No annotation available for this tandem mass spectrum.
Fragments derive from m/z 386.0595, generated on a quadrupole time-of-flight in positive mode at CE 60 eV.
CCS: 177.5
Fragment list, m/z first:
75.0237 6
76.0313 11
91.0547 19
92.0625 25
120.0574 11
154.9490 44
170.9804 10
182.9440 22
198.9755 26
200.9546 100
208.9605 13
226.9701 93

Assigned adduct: [M+H]+. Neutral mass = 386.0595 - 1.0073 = 385.0522 Da.
The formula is C16H20BrNO5 (-0.7 ppm, RDBE 7).
What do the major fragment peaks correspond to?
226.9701 C9H8BrO2+, loss of C7H13NO3
208.9605 C9H6BrO+, loss of C7H15NO4
200.9546 C7H6BrO2+, loss of C9H15NO3
198.9755 C8H8BrO+, loss of C8H13NO4
182.9440 C7H4BrO+, loss of C9H17NO4
154.9490 C6H4Br+, loss of C10H17NO5
120.0574 C8H8O+, loss of C8H13BrNO4
92.0625 C7H8+, loss of C9H13BrNO5
91.0547 C7H7+, loss of C9H14BrNO5; benzyl/tropylium
Fragments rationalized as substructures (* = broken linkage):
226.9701 *Cc1cc2c(cc1Br)OCCO2
Best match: O=C(O)CC1(NCc2cc3c(cc2Br)OCCO3)CCOCC1 [C16H20BrNO5]
